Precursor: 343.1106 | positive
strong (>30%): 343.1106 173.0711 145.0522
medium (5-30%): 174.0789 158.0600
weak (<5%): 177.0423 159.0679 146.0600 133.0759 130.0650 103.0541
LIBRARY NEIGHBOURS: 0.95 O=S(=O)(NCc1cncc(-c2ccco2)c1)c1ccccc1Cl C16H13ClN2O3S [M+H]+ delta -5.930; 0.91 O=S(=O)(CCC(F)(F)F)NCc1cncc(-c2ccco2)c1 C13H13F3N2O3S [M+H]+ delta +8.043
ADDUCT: [M+H]+
CANDIDATE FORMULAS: C13H25Cl2N2O2P (+0.7 ppm), C18H18N2O3S (-1.4 ppm), C12H19N6O2PS (+1.6 ppm), C8H19ClF4N6S (+4.9 ppm); 47 CHNOPSFCl formulas within 5 ppm
FORMULA: C18H18N2O3S
FRAGMENTS: 174.0789 C10H10N2O+; 173.0711 C10H9N2O+; 145.0522 C9H7NO+
SMILES: Cc1ccc(S(=O)(=O)NCc2cncc(-c3ccco3)c2)cc1C
INSTRUMENT: Orbitrap ID-X
COLLISION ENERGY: merged NCE 20/45/60
